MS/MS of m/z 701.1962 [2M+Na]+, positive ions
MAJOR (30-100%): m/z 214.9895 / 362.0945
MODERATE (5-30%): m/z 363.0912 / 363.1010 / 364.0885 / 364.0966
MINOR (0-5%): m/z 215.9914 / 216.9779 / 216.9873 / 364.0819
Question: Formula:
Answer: C18H17N3O2S
Question: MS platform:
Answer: Bruker timsTOF Pro 2
Question: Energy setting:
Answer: 40 eV
Question: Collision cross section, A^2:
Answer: 273.7
